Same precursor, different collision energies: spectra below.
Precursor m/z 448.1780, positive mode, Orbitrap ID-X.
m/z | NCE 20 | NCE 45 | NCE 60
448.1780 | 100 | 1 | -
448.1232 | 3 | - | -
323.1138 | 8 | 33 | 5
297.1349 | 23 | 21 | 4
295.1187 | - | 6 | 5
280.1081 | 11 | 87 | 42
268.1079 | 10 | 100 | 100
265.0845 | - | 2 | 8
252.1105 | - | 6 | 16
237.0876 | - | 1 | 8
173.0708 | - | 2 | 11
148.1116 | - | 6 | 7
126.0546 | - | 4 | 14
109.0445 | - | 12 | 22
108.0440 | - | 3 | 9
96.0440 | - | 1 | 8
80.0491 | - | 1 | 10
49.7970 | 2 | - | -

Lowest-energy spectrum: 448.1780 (C24H23FN5O3+) on top. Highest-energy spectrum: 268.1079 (C15H14N3O2+) on top.
1. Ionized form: [M+H]+
2. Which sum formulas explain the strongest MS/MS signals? 323.1138 C17H15N4O3+, 297.1349 C16H17N4O2+, 280.1081 C16H14N3O2+, 268.1079 C15H14N3O2+, 173.0708 C10H9N2O+, 109.0445 C7H6F+
3. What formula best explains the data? C24H22FN5O3
4. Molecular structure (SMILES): COc1ccc(-c2cc3nc4c(c(=O)n3[nH]2)CN(C(=O)NCc2cccc(F)c2)CC4)cc1
